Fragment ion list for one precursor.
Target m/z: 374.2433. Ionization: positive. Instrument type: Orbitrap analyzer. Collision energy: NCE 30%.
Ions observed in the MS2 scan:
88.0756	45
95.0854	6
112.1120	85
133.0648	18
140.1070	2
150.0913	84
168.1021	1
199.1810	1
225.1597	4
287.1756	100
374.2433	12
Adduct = [M+H]+
Precursor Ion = C21H32N3O3+
Formula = C21H31N3O3
Rdbe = 8
Smiles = O=C(NCC1(N2CCOCC2)CCCCC1)NC1COc2ccccc2C1
